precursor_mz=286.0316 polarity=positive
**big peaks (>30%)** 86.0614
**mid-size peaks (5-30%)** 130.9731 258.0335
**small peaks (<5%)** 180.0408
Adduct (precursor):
[M+H-H2O]+
Candidate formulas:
C9H13Cl2F2N3O2 (-1.3 ppm), C7H11F2N3O6S (+4.0 ppm), C13H12F3NS2 (-4.7 ppm), C12H14ClNO4S (+5.5 ppm), C8H16ClFN3O2PS (-8.1 ppm); 63 CHNOPSFCl formulas within 10 ppm
Deduce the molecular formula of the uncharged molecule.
C12H14ClNO4S
Write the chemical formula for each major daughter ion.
258.0335 C11H13ClNO2S+, 130.9731 C5H4ClS+, 86.0614 C4H8NO+
Calc. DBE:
6
SMILES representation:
C(=O)(O)C1COCCN1C(=O)CCc1ccc(Cl)s1
What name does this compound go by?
4-[3-(5-chlorothiophen-2-yl)propanoyl]morpholine-3-carboxylic acid
Instrument:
Bruker timsTOF Pro 2
Collision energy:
stepped 20/40 eV
